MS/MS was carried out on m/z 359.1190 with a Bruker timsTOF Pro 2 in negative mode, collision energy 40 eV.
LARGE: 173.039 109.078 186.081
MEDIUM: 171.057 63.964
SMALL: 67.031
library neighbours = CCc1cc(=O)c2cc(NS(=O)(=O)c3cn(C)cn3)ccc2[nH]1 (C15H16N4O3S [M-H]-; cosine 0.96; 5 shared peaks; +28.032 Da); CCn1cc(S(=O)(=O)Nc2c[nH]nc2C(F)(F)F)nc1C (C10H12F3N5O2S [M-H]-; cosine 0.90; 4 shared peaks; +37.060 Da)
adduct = [M-H]-
neutral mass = 360.1256
formula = C17H20N4O3S
rdbe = 10
groups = aniline nitrogen, sulfonamide, benzene ring, pyridine, imidazole
smiles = c1c(NS(=O)(=O)c2cn(C(C)C)cn2)ccc2[nH]c(CC)cc(=O)c12
